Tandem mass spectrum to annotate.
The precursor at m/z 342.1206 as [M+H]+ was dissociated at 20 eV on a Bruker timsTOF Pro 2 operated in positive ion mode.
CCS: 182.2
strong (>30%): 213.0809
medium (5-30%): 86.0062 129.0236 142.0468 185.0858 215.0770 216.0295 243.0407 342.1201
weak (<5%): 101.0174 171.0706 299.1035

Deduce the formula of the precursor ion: C14H18F2N5OS+
Which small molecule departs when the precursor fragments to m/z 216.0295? C5H10N4
Composition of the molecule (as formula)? C14H17F2N5OS
Structure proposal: CCCCn1nnnc1CSCC(=O)Nc1ccc(F)c(F)c1
